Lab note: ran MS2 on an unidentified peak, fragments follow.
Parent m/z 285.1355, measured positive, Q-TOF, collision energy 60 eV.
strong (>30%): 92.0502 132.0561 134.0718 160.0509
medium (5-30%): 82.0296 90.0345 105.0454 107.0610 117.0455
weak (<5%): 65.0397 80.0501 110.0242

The [M+H]+ assignment implies a neutral mass of 285.1355 - 1.0073 = 284.1282 Da.
A 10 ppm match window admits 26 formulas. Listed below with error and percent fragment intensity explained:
C13H21N2O3P -2.7 ppm, 100%
C15H16N4O2 +3.2 ppm, 100%
C8H13FN10O +8.6 ppm, 100%
Candidate C15H16N4O2 preferred (+3.2 ppm, RDBE 10); candidates such as C13H21N2O3P achieve the same coverage only with more heteroatom kinds.
Breaking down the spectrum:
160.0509 C8H6N3O+, loss of C7H11NO
134.0718 C7H8N3+, loss of C8H9NO2
132.0561 C7H6N3+, loss of C8H11NO2
117.0455 C7H5N2+, loss of C8H12N2O2
82.0296 C4H4NO+, loss of C11H13N3O
Everything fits 2-(1,2-oxazol-3-yl)-N-[1-(propan-2-yl)-1H-1,3-benzodiazol-2-yl]acetamide, C15H16N4O2, SMILES CC(C)n1c(NC(=O)Cc2ccon2)nc2ccccc21.
